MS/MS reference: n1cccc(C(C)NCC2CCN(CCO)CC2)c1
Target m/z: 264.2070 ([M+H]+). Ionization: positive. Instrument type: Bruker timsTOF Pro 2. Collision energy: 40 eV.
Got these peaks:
strong (>30%): 142.123 [C8H16NO+] 106.066 [C7H8N+]
medium (5-30%): 98.096 [C6H12N+] 78.034 [C5H4N+] 77.039 [C6H5+]
weak (<5%): 140.107 [C8H14NO+] 108.082 [C7H10N+] 88.077 [C4H10NO+] 79.054 [C6H7+]
Ion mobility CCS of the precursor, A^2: 159.4
